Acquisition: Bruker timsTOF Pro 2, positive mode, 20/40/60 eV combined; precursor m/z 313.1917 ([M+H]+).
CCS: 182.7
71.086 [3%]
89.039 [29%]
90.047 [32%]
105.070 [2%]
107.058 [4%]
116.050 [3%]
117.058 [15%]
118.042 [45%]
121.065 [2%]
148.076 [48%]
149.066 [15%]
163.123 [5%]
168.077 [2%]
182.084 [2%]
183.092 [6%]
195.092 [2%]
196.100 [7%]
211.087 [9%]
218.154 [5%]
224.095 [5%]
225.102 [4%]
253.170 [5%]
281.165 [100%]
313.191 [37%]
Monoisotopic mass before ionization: 312.1838. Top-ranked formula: C19H24N2O2. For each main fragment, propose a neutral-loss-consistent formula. 281.165 C18H21N2O+; 148.076 C9H10NO+; 118.042 C8H6O+; 90.047 C7H6+; 89.039 C7H5+. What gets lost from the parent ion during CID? CH4O (methanol) to 281.165. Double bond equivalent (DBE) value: 9. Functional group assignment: amide, methoxy, benzene ring, pyridine. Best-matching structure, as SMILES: COCc1ccc(C(=O)N(CC(C)(C)C)c2cccnc2)cc1.
